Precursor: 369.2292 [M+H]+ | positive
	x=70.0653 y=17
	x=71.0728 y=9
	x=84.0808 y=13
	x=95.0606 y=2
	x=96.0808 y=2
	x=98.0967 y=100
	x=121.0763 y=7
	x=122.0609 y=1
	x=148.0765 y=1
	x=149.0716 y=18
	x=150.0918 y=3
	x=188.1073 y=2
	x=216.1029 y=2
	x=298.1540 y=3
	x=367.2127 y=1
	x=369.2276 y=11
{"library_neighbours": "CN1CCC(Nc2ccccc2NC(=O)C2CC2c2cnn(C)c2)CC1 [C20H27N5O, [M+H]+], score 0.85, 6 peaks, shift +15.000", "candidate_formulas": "C15H34Cl2N6 (-0.8 ppm), C21H28N4O2 (+1.9 ppm), C17H33FO7 (+2.4 ppm), C14H33FN6S2 (+7.4 ppm), C13H29FN6O5 (+9.7 ppm); 41 CHNOPSFCl formulas within 10 ppm", "formula": "C21H28N4O2", "groups": "amide, tertiary amine, benzene ring, pyrrolidine, pyrazole", "smiles": "CN(C(=O)C1CC1c1cnn(C)c1)c1ccc(OCCN2CCCC2)cc1", "instrument": "Bruker timsTOF Pro 2", "collision_energy": "40 eV", "ccs": "184.8"}
